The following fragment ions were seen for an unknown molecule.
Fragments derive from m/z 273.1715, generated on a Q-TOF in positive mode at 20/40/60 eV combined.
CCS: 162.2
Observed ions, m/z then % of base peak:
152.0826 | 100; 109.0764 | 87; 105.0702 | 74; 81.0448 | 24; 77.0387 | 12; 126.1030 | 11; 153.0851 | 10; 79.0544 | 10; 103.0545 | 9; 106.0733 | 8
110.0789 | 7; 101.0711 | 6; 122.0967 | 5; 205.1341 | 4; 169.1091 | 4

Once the [M+H]+ adduct is accounted for, M = 273.1715 - 1.0073 = 272.1642 Da.
Mass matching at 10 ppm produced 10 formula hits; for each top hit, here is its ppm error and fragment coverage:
C15H20N4O +1.9 ppm, 93%
C12H21FN4O2 -2.3 ppm, 90%
C13H25N2O2P -4.2 ppm, 59%
C8H17FN10 +7.5 ppm, 62%
With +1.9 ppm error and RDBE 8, C15H20N4O fits the fragments better than the alternatives.
Interpretation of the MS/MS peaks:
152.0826 C7H10N3O+, loss of C8H11N
126.1030 C6H12N3+, loss of C9H9NO
109.0764 C6H9N2+, loss of C9H12N2O
105.0702 C8H9+, loss of C7H12N4O
103.0545 C8H7+, loss of C7H14N4O
101.0711 C4H9N2O+, loss of C11H12N2
81.0448 C4H5N2+, loss of C11H16N2O
79.0544 C6H7+, loss of C9H14N4O
77.0387 C6H5+, loss of C9H16N4O; phenyl
Fragmentation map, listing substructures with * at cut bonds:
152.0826 *C(=O)NCCCn1cccn1
126.1030 *NCCCn1cccn1
109.0764 *CCCn1cccn1
105.0702 *C(C)c1ccccc1
The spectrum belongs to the C15H20N4O compound CC(NC(=O)NCCCn1cccn1)c1ccccc1.
